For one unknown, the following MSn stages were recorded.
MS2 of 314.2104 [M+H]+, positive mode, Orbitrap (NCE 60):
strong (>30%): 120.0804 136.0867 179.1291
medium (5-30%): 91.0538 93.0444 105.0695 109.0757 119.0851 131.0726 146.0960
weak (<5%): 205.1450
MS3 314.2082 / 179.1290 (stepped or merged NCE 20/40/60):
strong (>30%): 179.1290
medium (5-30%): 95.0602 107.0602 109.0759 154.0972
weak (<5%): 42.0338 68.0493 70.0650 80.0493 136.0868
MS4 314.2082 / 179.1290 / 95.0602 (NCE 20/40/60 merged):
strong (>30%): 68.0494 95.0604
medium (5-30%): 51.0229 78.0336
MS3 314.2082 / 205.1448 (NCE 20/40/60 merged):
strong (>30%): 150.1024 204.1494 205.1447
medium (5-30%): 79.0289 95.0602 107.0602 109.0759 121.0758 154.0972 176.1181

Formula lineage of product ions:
C20H28NO2+, minus C7H9O gives C13H19NO+
1. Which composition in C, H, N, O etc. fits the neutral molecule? C20H27NO2
2. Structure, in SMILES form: Cc1ccc(NCC(O)COc2cc(C)ccc2C(C)C)cc1
3. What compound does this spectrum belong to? 1-(2-isopropyl-5-methylphenoxy)-3-(4-toluidino)-2-propanol
